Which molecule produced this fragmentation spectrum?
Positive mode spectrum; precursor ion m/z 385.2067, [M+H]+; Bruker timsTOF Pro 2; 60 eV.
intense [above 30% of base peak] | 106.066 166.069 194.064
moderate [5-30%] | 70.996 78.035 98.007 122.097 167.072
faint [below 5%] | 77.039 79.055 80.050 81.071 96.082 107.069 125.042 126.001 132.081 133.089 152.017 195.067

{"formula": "C21H28N4OS", "groups": "amide, tertiary amine, pyridine, piperazine, thiazole", "smiles": "Cc1nc(C2CCCC2)sc1C(=O)N1CCN(C(C)c2ccccn2)CC1"}
